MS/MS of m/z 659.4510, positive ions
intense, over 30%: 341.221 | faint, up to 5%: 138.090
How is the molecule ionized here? [2M+Na]+
Deduce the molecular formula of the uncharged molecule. C19H30N2O2
Note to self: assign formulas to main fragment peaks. 341.221 C19H30N2NaO2+
Structural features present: alcohol, urea, benzene ring
Which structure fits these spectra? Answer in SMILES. CCC(C)(C)c1ccc(CNC(=O)N(C)CC2CC(O)C2)cc1
Instrument: Bruker timsTOF Pro 2
Which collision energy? 20/40/60 eV combined
CCS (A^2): 261.6
